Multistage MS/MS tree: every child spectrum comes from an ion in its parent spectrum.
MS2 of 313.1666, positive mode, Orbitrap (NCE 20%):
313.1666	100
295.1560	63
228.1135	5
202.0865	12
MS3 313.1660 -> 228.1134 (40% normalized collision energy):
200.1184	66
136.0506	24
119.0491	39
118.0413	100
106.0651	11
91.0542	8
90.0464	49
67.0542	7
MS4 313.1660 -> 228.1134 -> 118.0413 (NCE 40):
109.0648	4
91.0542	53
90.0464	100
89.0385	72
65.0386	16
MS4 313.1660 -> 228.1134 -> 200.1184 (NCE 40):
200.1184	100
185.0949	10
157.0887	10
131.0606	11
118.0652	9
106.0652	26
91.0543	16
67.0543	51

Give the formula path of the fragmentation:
C17H21N4O2+ -(C4H7NO)-> C13H14N3O+ -(C5H8N3)-> C8H6O+
C17H21N4O2+ -(C4H7NO)-> C13H14N3O+ -(CO)-> C12H14N3+
ADDUCT: [M+H]+
FORMULA: C17H20N4O2
SMILES: Cc1[nH]nc(NC(=O)c2ccc(CN3CCCC3=O)cc2)c1C
